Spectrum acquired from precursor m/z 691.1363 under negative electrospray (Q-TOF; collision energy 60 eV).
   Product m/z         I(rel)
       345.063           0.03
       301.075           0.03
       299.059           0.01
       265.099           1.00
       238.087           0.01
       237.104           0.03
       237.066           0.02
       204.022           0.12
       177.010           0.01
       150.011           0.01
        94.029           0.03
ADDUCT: [2M-H]-
NEUTRAL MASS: 346.0720
FORMULA: C17H15ClN2O4
FRAGMENTS: 301.075 C16H14ClN2O2-; 265.099 C16H13N2O2-; 204.022 C11H7ClNO-
RDBE: 11
SMILES: O=C(O)C1CCCN1C(=O)c1ccc(Oc2ccncc2)c(Cl)c1
